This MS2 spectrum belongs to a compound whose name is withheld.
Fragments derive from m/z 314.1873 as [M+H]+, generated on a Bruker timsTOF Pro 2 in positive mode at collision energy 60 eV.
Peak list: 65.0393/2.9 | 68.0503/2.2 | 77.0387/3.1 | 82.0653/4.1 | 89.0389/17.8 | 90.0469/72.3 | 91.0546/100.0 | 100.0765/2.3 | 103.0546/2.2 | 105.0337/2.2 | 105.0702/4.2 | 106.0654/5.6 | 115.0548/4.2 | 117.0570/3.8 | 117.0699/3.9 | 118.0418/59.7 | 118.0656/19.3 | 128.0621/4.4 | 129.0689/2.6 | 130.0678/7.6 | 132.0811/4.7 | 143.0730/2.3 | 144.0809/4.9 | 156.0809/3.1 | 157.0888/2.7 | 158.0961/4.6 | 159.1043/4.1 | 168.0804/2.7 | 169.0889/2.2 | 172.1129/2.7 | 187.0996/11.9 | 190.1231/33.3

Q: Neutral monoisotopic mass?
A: 313.1790
Q: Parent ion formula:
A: C18H24N3O2+
Q: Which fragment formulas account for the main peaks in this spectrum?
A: 190.1231 C12H16NO+, 118.0656 C8H8N+, 91.0546 C7H7+, 90.0469 C7H6+, 89.0389 C7H5+
Q: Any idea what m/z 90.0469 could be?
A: C7H6+
Q: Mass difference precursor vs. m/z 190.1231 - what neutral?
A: C6H8N2O
Q: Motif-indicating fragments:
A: 91.0546 = benzyl/tropylium
Q: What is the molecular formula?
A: C18H23N3O2
Q: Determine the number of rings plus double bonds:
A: 9
Q: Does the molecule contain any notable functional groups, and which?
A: amide, alcohol, benzene ring, pyrrolidine, pyrazole
Q: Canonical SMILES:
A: Cc1cc(C)n(Cc2ccc(C(=O)N3CCC(CO)C3)cc2)n1
